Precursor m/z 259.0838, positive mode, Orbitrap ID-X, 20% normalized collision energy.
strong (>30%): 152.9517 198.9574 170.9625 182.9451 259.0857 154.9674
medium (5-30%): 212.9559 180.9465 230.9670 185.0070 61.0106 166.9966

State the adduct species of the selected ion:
[M+Na]+
Deduce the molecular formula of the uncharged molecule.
C15H12N2O
